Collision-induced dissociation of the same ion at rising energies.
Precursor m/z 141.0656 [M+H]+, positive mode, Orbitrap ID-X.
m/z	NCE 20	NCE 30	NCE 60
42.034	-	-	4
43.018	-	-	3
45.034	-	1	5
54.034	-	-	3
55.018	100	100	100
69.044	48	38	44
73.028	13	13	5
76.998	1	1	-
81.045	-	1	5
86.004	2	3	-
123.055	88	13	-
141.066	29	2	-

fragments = 123.055 C6H7N2O+, 73.028 C3H5O2+, 69.044 C3H5N2+, 55.018 C3H3O+
formula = C6H8N2O2
name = 3-(1H-pyrazol-1-yl)propanoic acid
smiles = O=C(O)CCn1cccn1
